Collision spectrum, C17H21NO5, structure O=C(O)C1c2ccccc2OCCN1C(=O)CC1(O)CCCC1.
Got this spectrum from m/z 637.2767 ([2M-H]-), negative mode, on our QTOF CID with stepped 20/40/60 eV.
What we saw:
<mz>84.0452 318.1359 190.0856 274.1443</mz>
<i>100.0 80.6 72.0 22.2</i>
